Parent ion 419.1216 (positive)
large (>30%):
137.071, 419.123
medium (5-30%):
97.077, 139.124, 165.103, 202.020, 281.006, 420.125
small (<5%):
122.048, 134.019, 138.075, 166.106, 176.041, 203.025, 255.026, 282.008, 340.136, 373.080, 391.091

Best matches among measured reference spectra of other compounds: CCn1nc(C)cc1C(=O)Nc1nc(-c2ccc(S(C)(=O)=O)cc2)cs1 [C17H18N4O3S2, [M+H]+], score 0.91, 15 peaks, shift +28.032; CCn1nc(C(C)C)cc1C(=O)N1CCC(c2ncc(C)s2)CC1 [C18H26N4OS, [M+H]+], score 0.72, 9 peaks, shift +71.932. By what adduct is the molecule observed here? [M+H]+. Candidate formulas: C19H22N4O3S2 (+2.4 ppm), C11H24ClN6O7P (+2.5 ppm), C14H24ClFN2O9 (-2.7 ppm), C27H15FN2O2 (+6.1 ppm), C13H19FN8O5S (-9.5 ppm); 231 CHNOPSFCl formulas within 10 ppm. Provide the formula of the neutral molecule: C19H22N4O3S2. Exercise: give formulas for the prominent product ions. 202.020 C10H6N2OS+, 165.103 C9H13N2O+, 139.124 C8H15N2+, 137.071 C7H9N2O+, 97.077 C5H9N2+. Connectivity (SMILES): CCn1nc(C(C)C)cc1C(=O)Nc1nc(-c2ccc(S(C)(=O)=O)cc2)cs1. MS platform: Bruker timsTOF Pro 2. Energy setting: stepped 20/40/60 eV. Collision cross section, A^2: 212.2.
